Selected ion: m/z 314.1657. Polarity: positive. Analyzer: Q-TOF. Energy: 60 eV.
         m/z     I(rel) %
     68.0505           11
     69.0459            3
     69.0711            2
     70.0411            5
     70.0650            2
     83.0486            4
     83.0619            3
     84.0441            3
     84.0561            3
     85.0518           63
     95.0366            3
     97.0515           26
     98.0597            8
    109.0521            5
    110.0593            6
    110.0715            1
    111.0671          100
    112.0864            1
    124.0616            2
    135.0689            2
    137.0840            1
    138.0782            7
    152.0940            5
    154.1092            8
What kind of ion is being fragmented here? [M+H]+. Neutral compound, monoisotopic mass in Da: 313.1572. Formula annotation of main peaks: 111.0671 C4H7N4+, 97.0515 C3H5N4+, 85.0518 C2H5N4+. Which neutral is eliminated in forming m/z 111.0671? C9H17NO2S. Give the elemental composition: C13H23N5O2S. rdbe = 5. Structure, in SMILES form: O=S(=O)(CC1CCCCC1)N1CCN(c2nc[nH]n2)CC1.
